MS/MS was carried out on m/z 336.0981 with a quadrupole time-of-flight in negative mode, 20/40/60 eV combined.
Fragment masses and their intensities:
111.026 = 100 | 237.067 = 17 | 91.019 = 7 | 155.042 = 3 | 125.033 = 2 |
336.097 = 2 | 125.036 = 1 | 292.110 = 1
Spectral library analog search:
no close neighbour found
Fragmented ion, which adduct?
[M-H]-
Elemental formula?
C13H15F4N3O3
Which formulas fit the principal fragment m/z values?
237.067 C11H10FN2O3-, 91.019 C6H3O-
What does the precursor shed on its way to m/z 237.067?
C2H4F3N
Can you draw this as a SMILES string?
O=C(CNC(=O)NCCOc1ccc(F)cc1)NCC(F)(F)F
